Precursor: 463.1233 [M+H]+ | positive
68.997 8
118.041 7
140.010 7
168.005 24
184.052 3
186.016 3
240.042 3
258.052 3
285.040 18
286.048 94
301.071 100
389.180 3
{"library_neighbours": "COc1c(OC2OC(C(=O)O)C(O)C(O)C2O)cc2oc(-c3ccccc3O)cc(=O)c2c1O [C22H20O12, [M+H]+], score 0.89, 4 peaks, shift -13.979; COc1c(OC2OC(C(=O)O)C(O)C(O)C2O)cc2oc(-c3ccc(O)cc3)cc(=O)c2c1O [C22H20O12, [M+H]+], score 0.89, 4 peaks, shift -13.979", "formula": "C22H22O11", "fragments": "301.071 C16H13O6+, 286.048 C15H10O6+, 285.040 C15H9O6+, 240.042 C14H8O4+, 68.997 C3HO2+", "neutral_losses": "C6H10O5 (an anhydrohexose) to 301.071", "class": "Phenylpropanoids and polyketides / Isoflavonoids", "smiles": "COc1c(OC2OC(CO)C(O)C(O)C2O)cc2occ(-c3ccc(O)cc3)c(=O)c2c1O", "name": "Tectoridin", "instrument": "Orbitrap ID-X, MSn scans merged into one pseudo-MS2", "collision_energy": "merged NCE 15/20/40/60"}
